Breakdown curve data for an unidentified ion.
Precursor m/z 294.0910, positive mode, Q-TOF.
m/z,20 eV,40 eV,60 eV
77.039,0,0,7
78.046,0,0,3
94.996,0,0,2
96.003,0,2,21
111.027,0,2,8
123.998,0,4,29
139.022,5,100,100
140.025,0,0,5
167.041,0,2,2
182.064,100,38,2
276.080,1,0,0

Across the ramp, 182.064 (C9H12NOS+) is the base peak at the low end and 139.022 (C7H7OS+) at the high end.
adduct	[M+H]+
formula	C13H15N3O3S
name	1-{2-[(5-ethylthiophen-2-yl)formamido]ethyl}-1H-imidazole-4-carboxylic acid
smiles	c1(C(=O)O)cn(CCNC(=O)c2ccc(CC)s2)cn1
